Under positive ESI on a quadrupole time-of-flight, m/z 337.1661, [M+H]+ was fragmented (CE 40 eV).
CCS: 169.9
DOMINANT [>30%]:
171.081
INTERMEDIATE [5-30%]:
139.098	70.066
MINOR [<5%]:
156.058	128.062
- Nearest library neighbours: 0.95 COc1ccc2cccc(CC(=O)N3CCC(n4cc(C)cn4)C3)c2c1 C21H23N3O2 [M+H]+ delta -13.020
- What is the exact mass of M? 336.1586
- Top-ranked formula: C19H20N4O2
- Fragment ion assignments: 171.081 C12H11O+, 139.098 C6H11N4+, 70.066 C4H8N+
- Translate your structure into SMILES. COc1ccc2cccc(CC(=O)N3CCC(n4cncn4)C3)c2c1
